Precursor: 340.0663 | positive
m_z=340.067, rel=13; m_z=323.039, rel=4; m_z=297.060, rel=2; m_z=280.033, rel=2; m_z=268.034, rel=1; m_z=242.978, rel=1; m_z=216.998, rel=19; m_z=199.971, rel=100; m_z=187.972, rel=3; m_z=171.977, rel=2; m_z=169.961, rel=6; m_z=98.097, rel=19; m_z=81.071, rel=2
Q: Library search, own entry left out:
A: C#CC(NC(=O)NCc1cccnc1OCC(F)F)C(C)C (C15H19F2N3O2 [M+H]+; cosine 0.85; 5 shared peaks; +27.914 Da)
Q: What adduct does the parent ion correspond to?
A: [M+H]+
Q: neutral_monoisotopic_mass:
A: 339.0582
Q: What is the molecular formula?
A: C14H18BrN3O2
Q: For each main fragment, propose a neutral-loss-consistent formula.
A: 216.998 C7H10BrN2O+; 199.971 C7H7BrNO+; 98.097 C6H12N+
Q: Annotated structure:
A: COc1ncc(Br)cc1CNC(=O)NCC1=CCCC1
Q: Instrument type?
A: Bruker timsTOF Pro 2
Q: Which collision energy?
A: 20 eV
Q: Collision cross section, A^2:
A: 168.8
